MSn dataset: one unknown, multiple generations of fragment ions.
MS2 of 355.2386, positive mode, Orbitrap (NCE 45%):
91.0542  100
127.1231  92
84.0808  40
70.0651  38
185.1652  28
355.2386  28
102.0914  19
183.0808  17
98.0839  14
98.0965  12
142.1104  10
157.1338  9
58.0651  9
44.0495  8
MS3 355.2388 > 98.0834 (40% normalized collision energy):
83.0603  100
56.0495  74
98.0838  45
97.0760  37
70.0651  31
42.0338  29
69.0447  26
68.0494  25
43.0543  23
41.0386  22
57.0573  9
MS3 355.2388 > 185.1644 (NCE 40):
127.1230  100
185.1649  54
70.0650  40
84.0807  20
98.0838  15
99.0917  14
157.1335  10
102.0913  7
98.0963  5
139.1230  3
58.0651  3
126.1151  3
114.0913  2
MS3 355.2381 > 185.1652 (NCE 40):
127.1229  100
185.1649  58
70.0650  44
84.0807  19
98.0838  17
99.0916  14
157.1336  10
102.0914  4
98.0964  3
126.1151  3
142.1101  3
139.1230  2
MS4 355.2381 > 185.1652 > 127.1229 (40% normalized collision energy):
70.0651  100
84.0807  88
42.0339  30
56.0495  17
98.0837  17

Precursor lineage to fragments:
C22H31N2O2+ -(C17H21O2)-> C5H10N2+
C22H31N2O2+ -(C12H10O)-> C10H21N2O+ -(C3H6O)-> C7H15N2+
How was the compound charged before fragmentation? [M+H]+
What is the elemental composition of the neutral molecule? C22H30N2O2
Translate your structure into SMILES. c1ccc(OCCCN2CCN(CCCO)CC2)c(-c2ccccc2)c1
